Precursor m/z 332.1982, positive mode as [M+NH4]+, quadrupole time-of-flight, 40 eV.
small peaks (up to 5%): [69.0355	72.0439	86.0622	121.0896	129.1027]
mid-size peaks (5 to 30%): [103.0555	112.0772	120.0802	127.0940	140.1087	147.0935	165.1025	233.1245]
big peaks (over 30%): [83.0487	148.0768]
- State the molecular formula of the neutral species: C18H22N2O3
- Elucidated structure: COc1cc(CNCc2cccc(N(C)C)c2)cc2c1OCO2
